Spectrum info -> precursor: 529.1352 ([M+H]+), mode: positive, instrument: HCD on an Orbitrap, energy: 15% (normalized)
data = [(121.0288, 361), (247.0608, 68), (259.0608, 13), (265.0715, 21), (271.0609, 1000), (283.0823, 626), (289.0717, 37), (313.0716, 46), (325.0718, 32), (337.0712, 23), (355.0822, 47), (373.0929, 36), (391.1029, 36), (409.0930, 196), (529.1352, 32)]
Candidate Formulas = C28H27ClFO5P (+2.0 ppm), C26H24O12 (+2.2 ppm), C23H33ClF3O2PS2 (-4.0 ppm), C13H23ClF5N10O3P (-4.1 ppm); 306 CHNOPSFCl formulas within 5 ppm
Formula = C26H24O12
Fragments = 409.0930 C22H17O8+; 283.0823 C13H15O7+; 271.0609 C15H11O5+; 247.0608 C13H11O5+; 121.0288 C7H5O2+
Rdbe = 15
Smiles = c1(C(=O)OC2C(c3c(O)cc(O)c(C(=O)c4ccc(O)cc4)c3O)OC(CO)C(O)C2O)ccc(O)cc1
